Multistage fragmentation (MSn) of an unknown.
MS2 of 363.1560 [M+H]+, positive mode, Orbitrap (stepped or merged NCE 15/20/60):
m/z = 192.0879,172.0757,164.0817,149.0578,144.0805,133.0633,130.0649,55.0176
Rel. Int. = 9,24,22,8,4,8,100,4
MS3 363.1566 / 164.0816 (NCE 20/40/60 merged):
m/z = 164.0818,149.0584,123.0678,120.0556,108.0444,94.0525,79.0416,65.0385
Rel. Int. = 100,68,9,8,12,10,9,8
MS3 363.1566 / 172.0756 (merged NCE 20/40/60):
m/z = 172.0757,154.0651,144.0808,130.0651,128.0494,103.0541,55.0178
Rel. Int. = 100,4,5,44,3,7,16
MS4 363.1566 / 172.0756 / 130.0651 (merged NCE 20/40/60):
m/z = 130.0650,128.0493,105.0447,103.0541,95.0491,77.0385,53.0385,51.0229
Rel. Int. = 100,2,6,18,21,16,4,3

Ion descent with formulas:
C19H19N6O2+, minus C8H9N5O gives C11H10NO+, minus C2H2O gives C9H8N+
Q: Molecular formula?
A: C19H18N6O2
Q: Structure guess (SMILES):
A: COc1ccc(NC(=O)CCc2c[nH]c3ccccc23)cc1-n1cnnn1
